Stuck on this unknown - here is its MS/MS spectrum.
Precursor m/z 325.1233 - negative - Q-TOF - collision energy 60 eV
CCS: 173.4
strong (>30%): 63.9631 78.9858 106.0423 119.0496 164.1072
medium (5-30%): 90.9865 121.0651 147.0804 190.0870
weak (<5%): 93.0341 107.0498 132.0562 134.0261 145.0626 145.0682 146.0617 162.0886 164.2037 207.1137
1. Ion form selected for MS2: [M-H]-
2. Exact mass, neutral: 326.1300
3. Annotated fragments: 164.1072 C10H14NO-, 119.0496 C8H7O-, 106.0423 C7H6O-
4. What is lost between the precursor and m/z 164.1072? C5H7NO3S
5. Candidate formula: C15H22N2O4S
6. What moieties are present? phenol; urea; benzene ring
7. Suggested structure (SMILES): CC(CCc1ccc(O)cc1)NC(=O)N1CCS(=O)(=O)CC1
